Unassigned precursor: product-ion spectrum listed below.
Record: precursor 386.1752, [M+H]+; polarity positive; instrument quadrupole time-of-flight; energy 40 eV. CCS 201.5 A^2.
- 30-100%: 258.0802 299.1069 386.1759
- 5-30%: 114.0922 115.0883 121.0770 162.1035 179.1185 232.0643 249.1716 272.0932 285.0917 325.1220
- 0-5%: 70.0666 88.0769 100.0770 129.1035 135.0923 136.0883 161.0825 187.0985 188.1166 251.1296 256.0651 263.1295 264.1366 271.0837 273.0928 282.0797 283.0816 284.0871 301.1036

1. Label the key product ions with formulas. 325.1220 C18H18ClN4+; 299.1069 C16H16ClN4+; 285.0917 C15H14ClN4+; 258.0802 C14H13ClN3+; 114.0922 C6H12NO+
2. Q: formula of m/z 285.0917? C15H14ClN4+
3. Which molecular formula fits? C20H24ClN5O
4. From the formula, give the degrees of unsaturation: 11
5. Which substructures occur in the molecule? alcohol, tertiary amine, benzene ring, piperazine, pyrazole, pyrimidine, aryl chloride
6. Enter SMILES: c1ccc(-c2nn3c(N4CCN(CCO)CC4)cc(C)nc3c2C)cc1Cl
